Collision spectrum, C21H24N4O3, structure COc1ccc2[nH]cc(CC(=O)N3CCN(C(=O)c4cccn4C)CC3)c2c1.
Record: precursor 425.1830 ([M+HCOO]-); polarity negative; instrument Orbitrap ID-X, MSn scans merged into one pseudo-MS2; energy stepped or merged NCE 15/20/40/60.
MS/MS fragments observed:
44.998:11; 144.045:100 <C9H6NO->; 192.114:2 <C10H14N3O->; 256.109:2 <C14H14N3O2->; 364.154:28; 379.177:78 <C21H23N4O3->
